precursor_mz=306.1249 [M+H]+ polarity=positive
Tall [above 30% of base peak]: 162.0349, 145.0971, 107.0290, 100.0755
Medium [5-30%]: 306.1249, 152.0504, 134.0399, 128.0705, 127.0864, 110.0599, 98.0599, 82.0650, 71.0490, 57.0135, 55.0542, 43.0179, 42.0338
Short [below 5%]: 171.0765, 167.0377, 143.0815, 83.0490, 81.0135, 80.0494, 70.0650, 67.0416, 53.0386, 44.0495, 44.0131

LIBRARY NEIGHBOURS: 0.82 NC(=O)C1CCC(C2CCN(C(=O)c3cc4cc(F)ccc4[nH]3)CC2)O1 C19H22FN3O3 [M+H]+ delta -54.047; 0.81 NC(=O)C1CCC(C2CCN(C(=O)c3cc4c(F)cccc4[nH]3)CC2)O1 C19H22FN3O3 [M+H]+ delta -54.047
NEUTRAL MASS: 305.1176
CANDIDATE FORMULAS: C15H16FN3O3 (+0.2 ppm), C12H21Cl2N5 (+0.7 ppm), C8H16FN9OS (-2.1 ppm), C17H20ClNO2 (-2.1 ppm), C12H20ClF4NO (+2.2 ppm); 19 CHNOPSFCl formulas within 5 ppm
FORMULA: C15H16FN3O3
FRAGMENTS: 162.0349 C9H5FNO+, 145.0971 C6H13N2O2+, 134.0399 C8H5FN+, 110.0599 C6H8NO+, 100.0755 C5H10NO+, 98.0599 C5H8NO+, 55.0542 C4H7+, 42.0338 C2H4N+
SMILES: C(N)(=O)C1(O)CCN(C(=O)c2cc3c(F)cccc3[nH]2)CC1
INSTRUMENT: Orbitrap ID-X, MSn scans merged into one pseudo-MS2
COLLISION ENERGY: merged NCE 20/30/40/60
